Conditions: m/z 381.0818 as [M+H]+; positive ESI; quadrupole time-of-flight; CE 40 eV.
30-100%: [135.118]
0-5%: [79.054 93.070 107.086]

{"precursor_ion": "C17H22BrN2O3+", "fragments": "135.118 C10H15+; 107.086 C8H11+; 93.070 C7H9+", "formula": "C17H21BrN2O3", "groups": "amide, furan, aryl bromide", "smiles": "O=C(CNC(=O)c1ccc(Br)o1)NC12CC3CC(CC(C3)C1)C2", "name": "N-(adamantan-1-yl)-2-[(5-bromofuran-2-yl)formamido]acetamide"}
